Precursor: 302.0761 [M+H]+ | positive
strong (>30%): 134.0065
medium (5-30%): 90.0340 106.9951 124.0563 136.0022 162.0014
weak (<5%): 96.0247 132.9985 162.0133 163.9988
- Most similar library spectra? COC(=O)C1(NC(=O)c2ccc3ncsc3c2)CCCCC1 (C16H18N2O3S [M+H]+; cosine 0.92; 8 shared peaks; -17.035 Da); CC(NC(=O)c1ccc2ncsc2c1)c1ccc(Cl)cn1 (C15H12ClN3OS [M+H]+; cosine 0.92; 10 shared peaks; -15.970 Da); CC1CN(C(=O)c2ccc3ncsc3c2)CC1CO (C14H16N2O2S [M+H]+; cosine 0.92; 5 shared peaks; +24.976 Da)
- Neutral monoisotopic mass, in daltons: 301.0685
- Formula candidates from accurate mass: C15H12FN3OS (+1.0 ppm), C15H9F2N3O2 (+8.4 ppm), C20H12ClN (+10.0 ppm); 49 CHNOPSFCl formulas within 10 ppm
- Which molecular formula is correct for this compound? C15H12FN3OS
- Proposed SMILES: CC(NC(=O)c1ccc2ncsc2c1)c1ncccc1F
- Which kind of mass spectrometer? Bruker timsTOF Pro 2
- Energy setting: 60 eV
- Collision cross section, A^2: 168.1
